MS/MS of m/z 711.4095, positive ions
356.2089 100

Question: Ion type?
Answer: [2M+H]+
Question: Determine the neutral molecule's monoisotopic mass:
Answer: 355.2008
Question: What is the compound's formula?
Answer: C19H25N5O2
Question: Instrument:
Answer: Bruker timsTOF Pro 2
Question: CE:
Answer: 20 eV
Question: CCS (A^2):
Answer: 278.0
